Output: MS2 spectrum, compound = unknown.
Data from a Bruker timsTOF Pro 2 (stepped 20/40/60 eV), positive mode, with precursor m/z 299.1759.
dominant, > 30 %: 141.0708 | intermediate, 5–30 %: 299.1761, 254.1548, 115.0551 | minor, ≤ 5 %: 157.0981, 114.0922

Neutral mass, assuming [M+H]+: 299.1759 - 1.0073 = 298.1686 Da.
Searched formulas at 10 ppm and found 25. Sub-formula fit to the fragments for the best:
C9H24FN6O2P +1.3 ppm, 100%
C18H22N2O2 +1.7 ppm, 100%
C8H20F2N8O2 +3.0 ppm, 100%
C10H26N4O4S +3.8 ppm, 83%
Coverage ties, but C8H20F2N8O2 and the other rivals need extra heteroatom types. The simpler C18H22N2O2 is right (+1.7 ppm; RDBE 9).
The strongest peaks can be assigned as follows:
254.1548 C17H20NO+, loss of formamide (or NH3 + CO) (CH3NO)
141.0708 C11H9+, loss of C7H14N2O2
Pretty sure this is COCC1(C(N)=O)CCCN1Cc1ccc2ccccc2c1 - formula checks out as C18H22N2O2.
